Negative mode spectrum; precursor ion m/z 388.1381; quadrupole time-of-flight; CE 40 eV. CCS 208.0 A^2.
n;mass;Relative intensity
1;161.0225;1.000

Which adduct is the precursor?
[M-H]-
Formula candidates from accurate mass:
C18H22F3NO5 (+0.9 ppm), C21H24FNO3S (-1.8 ppm), C14H24N5O6P (-2.7 ppm); 108 CHNOPSFCl formulas within 10 ppm
So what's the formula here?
C18H22F3NO5
List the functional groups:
carboxylic acid, amide, benzene ring, trifluoromethyl
2D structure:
CC(Oc1ccccc1C(F)(F)F)C(=O)N(CCC(=O)O)C1CCOCC1
